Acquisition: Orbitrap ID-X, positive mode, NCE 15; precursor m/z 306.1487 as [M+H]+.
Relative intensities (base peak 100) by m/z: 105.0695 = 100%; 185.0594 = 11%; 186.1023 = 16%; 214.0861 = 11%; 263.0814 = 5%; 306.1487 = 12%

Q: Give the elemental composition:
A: C20H19NO2
Q: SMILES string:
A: c1cc(CNC(=O)COc2cccc3ccccc23)ccc1C
